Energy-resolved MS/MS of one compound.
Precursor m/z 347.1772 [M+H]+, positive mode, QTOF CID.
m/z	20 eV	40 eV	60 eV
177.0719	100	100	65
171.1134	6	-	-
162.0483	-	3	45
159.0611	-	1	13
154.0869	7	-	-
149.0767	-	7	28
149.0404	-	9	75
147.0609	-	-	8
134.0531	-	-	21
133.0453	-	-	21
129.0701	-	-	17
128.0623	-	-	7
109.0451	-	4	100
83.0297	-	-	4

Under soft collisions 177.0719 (C11H10FO+) leads; under hard collisions 109.0451 (C7H6F+) leads.
Formula	C19H23FN2O3
Name	4-(cyclopropylformamido)-N-[1-(5-fluoro-3-methyl-1-benzofuran-2-yl)ethyl]butanamide
Smiles	Cc1c(C(C)NC(=O)CCCNC(=O)C2CC2)oc2ccc(F)cc12
